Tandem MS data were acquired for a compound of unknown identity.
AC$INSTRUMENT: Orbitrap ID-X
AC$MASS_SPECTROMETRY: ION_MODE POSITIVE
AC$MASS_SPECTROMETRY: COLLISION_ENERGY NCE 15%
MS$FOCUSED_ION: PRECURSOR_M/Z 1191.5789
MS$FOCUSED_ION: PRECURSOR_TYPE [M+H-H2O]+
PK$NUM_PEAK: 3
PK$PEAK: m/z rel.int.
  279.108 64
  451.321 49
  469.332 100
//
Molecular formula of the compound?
C57H92O27
Please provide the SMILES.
CC1OC(OC2C(OC(=O)C34CCC(C)(C)CC3C3=CCC5C6(C)CC(O)C(OC7OC(CO)C(O)C(O)C7O)C(C)(CO)C6C(O)CC5(C)C3(C)CC4)OCC(O)C2O)C(O)C(O)C1OC1OCC(O)C(OC2OCC(O)(CO)C2O)C1O
Name:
Butyroside A
